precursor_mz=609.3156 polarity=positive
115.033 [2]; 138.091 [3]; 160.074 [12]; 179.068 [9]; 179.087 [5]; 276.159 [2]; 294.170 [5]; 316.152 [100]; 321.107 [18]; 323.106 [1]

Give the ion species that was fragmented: [2M+Na]+. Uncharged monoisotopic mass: 293.1627. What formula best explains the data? C16H23NO4. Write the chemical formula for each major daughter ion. 316.152 C16H23NNaO4+; 179.068 C8H12NaO3+; 160.074 C8H11NNaO+. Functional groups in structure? carboxylic acid, amide, benzene ring. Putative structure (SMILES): CCOc1ccccc1NC(=O)CC(CC)(CC)C(=O)O. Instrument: Bruker timsTOF Pro 2. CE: 20/40/60 eV combined. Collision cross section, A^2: 242.8.
